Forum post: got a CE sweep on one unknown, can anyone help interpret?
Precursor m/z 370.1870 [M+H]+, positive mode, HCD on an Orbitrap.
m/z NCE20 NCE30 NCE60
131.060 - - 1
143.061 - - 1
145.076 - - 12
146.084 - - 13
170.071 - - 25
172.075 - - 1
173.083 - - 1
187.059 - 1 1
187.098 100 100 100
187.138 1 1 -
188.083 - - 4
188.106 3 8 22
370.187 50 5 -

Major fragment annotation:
187.098 C10H11N4+; 170.071 C10H8N3+
Formula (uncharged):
C19H23N5O3
So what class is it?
Organoheterocyclic compounds > Diazanaphthalenes > Benzodiazines
Structural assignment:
COc1cc(NCc2ccc3nc(N)nc(N)c3c2C)cc(OC)c1OC
Name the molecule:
trimetrexate
